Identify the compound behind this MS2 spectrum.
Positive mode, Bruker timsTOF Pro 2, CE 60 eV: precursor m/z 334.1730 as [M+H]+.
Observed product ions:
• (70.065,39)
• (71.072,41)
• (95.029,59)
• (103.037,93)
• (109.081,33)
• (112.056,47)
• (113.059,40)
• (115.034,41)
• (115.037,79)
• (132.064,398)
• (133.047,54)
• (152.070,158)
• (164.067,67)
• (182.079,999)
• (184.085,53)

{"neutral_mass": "333.1664", "precursor_ion": "C15H23F3N3O2+", "fragments": "182.079 C7H11F3NO+; 164.067 C7H9F3N+; 132.064 C6H8F2N+; 115.037 C3H6F3O+; 103.037 C5H5F2+", "formula": "C15H22F3N3O2", "rdbe": "5", "groups": "alcohol, tertiary amine, piperidine, pyrazole, trifluoromethyl", "smiles": "Cn1cc(C2OCCC2CN2CCC(O)(C(F)(F)F)CC2)cn1", "name": "1-{[(2S,3R)-2-(1-methyl-1H-pyrazol-4-yl)oxolan-3-yl]methyl}-4-(trifluoromethyl)piperidin-4-ol"}
